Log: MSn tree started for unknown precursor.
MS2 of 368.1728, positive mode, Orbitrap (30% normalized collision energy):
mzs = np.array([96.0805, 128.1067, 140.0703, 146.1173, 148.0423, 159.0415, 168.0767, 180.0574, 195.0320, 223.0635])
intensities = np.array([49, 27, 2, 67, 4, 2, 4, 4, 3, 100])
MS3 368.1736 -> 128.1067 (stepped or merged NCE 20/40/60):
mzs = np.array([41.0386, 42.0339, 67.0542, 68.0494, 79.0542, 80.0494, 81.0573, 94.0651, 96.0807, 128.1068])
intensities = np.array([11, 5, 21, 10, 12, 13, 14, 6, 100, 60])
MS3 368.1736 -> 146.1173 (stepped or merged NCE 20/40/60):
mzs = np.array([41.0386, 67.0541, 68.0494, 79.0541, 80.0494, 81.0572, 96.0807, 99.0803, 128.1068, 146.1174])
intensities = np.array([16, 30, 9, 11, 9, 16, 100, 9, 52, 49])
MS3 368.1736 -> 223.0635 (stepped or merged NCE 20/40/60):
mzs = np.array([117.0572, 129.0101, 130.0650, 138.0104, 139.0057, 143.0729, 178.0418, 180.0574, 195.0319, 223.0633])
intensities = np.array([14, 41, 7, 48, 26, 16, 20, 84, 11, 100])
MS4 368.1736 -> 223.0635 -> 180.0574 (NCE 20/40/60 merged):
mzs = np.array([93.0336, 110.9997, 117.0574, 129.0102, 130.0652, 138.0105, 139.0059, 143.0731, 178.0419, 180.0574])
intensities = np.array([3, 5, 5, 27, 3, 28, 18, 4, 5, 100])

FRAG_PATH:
C18H27ClN3O3+ -(C11H13ClN2O2)-> C7H14NO+
C18H27ClN3O3+ -(C11H11ClN2O)-> C7H16NO2+
C18H27ClN3O3+ -(C7H15NO2)-> C11H12ClN2O+ -(CHNO)-> C10H11ClN+
adduct: [M+H]+
formula: C18H26ClN3O3
smiles: COCC1(O)CCN(C(=O)NC2CCN(c3cccc(Cl)c3)C2)CC1
